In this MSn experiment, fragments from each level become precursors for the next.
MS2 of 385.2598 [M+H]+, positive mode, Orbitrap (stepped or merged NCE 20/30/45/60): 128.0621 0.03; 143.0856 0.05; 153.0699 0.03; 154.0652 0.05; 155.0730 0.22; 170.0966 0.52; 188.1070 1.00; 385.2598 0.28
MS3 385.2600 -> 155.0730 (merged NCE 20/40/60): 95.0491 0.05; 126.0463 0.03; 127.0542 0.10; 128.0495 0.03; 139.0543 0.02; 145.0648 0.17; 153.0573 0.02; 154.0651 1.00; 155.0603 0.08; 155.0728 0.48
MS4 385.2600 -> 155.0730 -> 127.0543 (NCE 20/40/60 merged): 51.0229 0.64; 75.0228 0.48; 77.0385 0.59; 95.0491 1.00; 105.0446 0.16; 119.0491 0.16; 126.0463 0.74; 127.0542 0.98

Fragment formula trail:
C22H33N4O2+ -(C11H24N3O2)-> C11H9N+ -(CH2N)-> C10H7+
Formula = C22H32N4O2
Smiles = c1c(C)ccc(N2CCCC2)c1C(=O)NC1CCN(C2CCN(C)C2=O)CC1
